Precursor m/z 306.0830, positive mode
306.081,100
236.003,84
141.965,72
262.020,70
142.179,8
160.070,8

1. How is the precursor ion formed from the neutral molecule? [M+H-NH3]+
2. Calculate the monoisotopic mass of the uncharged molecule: 322.1019
3. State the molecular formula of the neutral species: C15H19ClN4S
4. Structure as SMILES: CCC1CN(c2ccc(-c3ccc(Cl)s3)nn2)CCC1N
5. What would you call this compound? 1-[6-(5-chlorothiophen-2-yl)pyridazin-3-yl]-3-ethylpiperidin-4-amine
6. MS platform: Bruker timsTOF Pro 2
7. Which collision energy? 20/40/60 eV combined
8. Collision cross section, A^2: 119.6
